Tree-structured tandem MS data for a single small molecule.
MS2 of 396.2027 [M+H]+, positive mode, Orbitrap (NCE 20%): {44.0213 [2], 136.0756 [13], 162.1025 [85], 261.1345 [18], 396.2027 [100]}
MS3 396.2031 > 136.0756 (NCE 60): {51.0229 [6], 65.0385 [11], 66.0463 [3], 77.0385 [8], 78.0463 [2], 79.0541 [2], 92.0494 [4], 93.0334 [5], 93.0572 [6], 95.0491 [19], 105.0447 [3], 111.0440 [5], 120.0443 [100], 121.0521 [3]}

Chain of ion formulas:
C21H26N5O3+ -(C13H16N4O2)-> C8H10NO+
- Formula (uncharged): C21H25N5O3
- Connectivity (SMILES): COc1ccccc1N1CC(C(=O)NC2CCCN(c3ncccn3)C2)CC1=O
